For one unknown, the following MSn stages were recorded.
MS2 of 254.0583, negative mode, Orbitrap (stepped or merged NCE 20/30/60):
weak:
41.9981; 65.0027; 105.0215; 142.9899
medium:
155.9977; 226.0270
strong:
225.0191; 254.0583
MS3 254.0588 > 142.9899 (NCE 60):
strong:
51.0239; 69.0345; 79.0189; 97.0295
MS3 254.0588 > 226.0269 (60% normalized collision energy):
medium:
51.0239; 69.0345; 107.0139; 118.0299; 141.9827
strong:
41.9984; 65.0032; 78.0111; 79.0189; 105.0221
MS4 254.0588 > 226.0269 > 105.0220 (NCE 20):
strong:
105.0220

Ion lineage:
C12H13ClNO3- -(C6H9NO)-> C6H4ClO2-
C12H13ClNO3- -(C2H4)-> C10H9ClNO3-
Ionization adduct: [M-H]-. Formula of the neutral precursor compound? C12H14ClNO3. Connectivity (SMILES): C1CC1NC(=O)c1cc(Cl)c(O)c(OCC)c1.
